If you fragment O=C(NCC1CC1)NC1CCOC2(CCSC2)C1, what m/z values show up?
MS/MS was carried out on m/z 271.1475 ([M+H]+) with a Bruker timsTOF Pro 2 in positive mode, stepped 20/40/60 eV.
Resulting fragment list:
MAJOR, > 30 %	74.060 105.071 115.088 157.069 174.096 271.148
MODERATE, 5–30 %	72.082 77.039 79.055 85.011 91.055 93.070 95.086 97.011 111.027 113.043 127.058 139.058 156.085 171.114
